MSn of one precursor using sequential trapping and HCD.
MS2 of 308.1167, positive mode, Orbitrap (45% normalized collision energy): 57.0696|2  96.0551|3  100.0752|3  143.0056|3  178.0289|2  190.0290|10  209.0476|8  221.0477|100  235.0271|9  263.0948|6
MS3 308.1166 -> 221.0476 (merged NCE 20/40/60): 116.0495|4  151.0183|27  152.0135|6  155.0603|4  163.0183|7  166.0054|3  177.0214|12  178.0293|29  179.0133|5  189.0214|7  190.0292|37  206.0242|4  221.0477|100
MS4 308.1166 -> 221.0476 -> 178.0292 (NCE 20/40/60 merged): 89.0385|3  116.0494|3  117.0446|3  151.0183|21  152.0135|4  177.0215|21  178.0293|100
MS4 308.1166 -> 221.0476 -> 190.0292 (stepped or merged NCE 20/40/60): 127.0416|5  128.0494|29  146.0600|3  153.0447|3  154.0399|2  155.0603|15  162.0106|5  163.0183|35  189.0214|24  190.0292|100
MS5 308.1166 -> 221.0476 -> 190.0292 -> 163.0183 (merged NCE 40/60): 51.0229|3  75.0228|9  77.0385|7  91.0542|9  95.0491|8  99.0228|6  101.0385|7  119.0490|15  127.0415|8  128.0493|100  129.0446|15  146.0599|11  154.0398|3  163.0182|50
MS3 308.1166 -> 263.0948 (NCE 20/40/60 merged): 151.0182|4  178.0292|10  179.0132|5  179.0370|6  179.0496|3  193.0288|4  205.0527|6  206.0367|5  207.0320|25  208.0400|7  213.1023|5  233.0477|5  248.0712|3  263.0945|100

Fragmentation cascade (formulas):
C15H19ClN3O2+ -(C4H9NO)-> C11H10ClN2O+ -(C2H3O)-> C9H7ClN2+
C15H19ClN3O2+ -(C4H9NO)-> C11H10ClN2O+ -(CH3O)-> C10H7ClN2+ -(CHN)-> C9H6ClN+
C15H19ClN3O2+ -(CH3NO)-> C14H16ClN2O+
{"adduct": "[M+H]+", "formula": "C15H18ClN3O2", "smiles": "COc1ccc2ncc(Cl)c(NCC(C)(C)C(N)=O)c2c1"}
